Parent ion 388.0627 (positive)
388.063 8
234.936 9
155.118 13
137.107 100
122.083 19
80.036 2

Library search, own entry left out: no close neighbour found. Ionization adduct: [M+H]+. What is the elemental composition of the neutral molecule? C13H18IN5O. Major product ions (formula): 234.936 C5H4IN2O+; 137.107 C8H13N2+; 122.083 C7H10N2+. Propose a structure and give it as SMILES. Cn1ncc(I)c1C(=O)NCc1cc(C(C)(C)C)n[nH]1. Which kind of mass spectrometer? Orbitrap ID-X. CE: NCE 20/30/60 merged.
